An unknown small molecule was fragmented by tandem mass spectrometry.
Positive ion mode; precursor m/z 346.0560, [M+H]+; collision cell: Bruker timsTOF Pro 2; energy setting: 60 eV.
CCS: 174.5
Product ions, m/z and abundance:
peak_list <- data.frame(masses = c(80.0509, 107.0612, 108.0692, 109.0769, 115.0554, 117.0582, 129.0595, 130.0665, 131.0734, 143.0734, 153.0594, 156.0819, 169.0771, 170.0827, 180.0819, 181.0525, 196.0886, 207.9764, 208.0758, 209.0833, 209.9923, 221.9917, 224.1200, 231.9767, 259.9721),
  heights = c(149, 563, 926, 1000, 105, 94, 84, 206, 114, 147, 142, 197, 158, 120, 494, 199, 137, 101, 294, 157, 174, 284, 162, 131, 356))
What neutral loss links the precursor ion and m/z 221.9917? C6H8N2O. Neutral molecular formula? C16H16BrN3O. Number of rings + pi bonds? 10. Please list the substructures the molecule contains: amide; benzene ring; pyrimidine; aryl bromide. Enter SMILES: n1c(C(=O)N2CCCc3cc(Br)ccc32)cc(C)nc1C.
